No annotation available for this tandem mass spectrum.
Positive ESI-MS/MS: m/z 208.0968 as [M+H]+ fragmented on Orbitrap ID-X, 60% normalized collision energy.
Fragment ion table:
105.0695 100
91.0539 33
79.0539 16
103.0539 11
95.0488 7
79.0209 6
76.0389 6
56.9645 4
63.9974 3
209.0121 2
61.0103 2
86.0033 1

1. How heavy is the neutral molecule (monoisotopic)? 207.0895
2. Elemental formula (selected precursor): C11H14NO3+
3. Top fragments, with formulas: 105.0695 C8H9+, 103.0539 C8H7+, 91.0539 C7H7+, 79.0539 C6H7+, 76.0389 C2H6NO2+
4. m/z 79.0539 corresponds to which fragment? C6H7+
5. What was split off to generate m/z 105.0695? C3H5NO3
6. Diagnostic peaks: 91.0539 = benzyl/tropylium
7. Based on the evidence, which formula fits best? C11H13NO3
8. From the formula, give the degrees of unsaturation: 6
9. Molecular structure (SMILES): O=C(O)CNC(=O)CCc1ccccc1
10. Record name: Phenylpropionylglycine
